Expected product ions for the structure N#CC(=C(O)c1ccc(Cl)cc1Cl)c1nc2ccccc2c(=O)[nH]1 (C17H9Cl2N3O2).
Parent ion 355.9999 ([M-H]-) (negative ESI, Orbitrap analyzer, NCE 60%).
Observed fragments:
65.0141  100, 320.0219  88 C17H7ClN3O2-, 228.0215  78, 65.9981  52 C3NO-, 284.0455  49 C17H6N3O2-,
243.9910  37, 210.0303  27 C11H4N3O2-, 192.0448  18, 276.0324  17 C16H7ClN3-, 90.0093  16,
256.0507  14 C16H6N3O-, 236.9621  13, 200.0013  11, 183.0432  8 C10H5N3O-, 166.0407  7 C10H4N3-,
41.9982  6 CNO-, 240.0558  6 C16H6N3-, 292.0274  5 C16H7ClN3O-, 211.9669  5 C9H4Cl2NO-, 175.9903  4 C9H3ClNO-
